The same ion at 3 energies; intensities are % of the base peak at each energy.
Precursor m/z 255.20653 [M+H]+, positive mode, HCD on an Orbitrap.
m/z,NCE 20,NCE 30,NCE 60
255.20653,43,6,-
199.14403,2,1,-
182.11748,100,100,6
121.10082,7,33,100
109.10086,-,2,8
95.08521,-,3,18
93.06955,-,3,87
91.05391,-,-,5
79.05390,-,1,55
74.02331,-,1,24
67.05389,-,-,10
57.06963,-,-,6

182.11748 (C10H16NO2+) dominates at low energy and 121.10082 (C9H13+) at high energy.
{"formula": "C14H26N2O2", "smiles": "CC(C)(C)OC(=O)NCC12CCC(N)(CC1)CC2"}
